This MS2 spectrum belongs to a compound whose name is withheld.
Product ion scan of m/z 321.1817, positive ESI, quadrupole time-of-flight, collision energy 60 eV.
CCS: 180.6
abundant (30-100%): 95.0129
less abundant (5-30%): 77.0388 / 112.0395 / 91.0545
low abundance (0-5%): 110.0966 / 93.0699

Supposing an [M+H]+ ion, M works out to 321.1817 - 1.0073 = 320.1744 Da.
10 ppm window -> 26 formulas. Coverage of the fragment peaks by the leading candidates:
C10H24N8O2S +0.4 ppm, 100%
C17H24N2O4 +2.5 ppm, 100%
C15H21FN6O -5.2 ppm, 100%
C11H25N6O3P +5.8 ppm, 100%
C10H21FN8O3 +7.4 ppm, 100%
Coverage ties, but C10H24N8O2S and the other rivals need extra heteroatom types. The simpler C17H24N2O4 is right (+2.5 ppm; RDBE 7).
Can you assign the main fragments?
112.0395 C5H6NO2+, loss of C12H19NO2
95.0129 C5H3O2+, loss of C12H22N2O2
91.0545 C7H7+, loss of C10H18N2O4
77.0388 C6H5+, loss of C11H20N2O4
Assign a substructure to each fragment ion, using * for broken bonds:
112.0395 *NC(=O)c1ccco1
95.0129 *C(=O)c1ccco1
91.0545 *C1CC(*)C12CCC2
All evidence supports C17H24N2O4 with the connectivity C(CC(=O)NC1CC(OCC)C12CCC2)NC(=O)c1ccco1.
Some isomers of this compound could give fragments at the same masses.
